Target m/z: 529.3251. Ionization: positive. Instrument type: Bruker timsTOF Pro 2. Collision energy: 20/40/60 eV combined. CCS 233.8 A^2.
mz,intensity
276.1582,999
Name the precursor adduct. [2M+Na]+. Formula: C14H23NO3. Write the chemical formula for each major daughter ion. 276.1582 C14H23NNaO3+.
